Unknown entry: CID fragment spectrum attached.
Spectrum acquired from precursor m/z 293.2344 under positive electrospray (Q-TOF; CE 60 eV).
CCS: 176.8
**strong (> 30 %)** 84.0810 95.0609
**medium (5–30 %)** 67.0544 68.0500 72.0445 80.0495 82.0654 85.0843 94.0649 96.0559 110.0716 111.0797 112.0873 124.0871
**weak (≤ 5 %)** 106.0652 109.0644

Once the [M+H]+ adduct is accounted for, M = 293.2344 - 1.0073 = 292.2271 Da.
How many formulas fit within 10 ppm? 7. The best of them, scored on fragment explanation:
C13H29FN4O2 -1.1 ppm, 43%
C16H28N4O +2.8 ppm, 97%
C14H33N2O2P -2.9 ppm, 47%
C9H25FN10 +8.1 ppm, 59%
C13H32N4OS -8.8 ppm, 43%
In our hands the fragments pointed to C16H28N4O: +2.8 ppm, RDBE 5.
Subformula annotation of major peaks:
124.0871 C6H10N3+, loss of C10H19NO
112.0873 C5H10N3+, loss of C11H19NO
95.0609 C5H7N2+, loss of C11H22N2O
94.0649 C6H8N+, loss of C10H21N3O
84.0810 C5H10N+, loss of C11H19N3O; tetrahydropyridinium (piperidine type)
82.0654 C5H8N+, loss of C11H21N3O
80.0495 C5H6N+, loss of C11H23N3O
68.0500 C4H6N+, loss of C12H23N3O
67.0544 C5H7+, loss of C11H22N4O
Taken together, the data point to O=C(C)N1CCC(Nc2cnn(CC(C)C)c2CC)CC1 (C16H28N4O).
